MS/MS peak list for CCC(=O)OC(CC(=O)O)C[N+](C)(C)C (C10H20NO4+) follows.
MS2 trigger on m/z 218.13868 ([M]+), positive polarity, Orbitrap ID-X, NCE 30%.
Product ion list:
ms2 = [(57.03318, 20), (60.08042, 89), (85.02792, 1000), (144.10144, 24), (159.06467, 30), (218.13820, 23)]
